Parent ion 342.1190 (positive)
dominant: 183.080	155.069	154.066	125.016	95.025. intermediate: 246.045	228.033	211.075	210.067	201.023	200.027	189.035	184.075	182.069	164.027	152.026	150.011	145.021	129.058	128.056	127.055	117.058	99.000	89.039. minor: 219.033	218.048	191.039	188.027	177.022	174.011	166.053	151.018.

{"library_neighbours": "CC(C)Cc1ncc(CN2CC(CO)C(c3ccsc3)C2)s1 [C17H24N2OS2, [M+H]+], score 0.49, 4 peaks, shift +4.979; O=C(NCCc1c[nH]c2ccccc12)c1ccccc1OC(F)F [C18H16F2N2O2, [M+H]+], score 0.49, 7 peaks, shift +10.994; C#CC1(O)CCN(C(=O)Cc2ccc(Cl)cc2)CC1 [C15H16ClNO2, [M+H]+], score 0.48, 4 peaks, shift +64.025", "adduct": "[M+H]+", "formula": "C16H18ClF2N3O", "precursor_ion": "C16H19ClF2N3O+", "fragments": "228.033 C12H7ClN3+; 219.033 C11H8ClN2O+; 218.048 C11H9ClN3+; 211.075 C12H9N3O+; 210.067 C12H8N3O+; 152.026 C8H7ClN+; 150.011 C8H5ClN+", "smiles": "Cc1cc(Cl)ccc1NC(=O)c1nn(CC(C)C)cc1C(F)F", "name": "N-(4-chloro-2-methylphenyl)-4-(difluoromethyl)-1-(2-methylpropyl)-1H-pyrazole-3-carboxamide", "instrument": "Bruker timsTOF Pro 2", "collision_energy": "60 eV", "ccs": "177.9"}
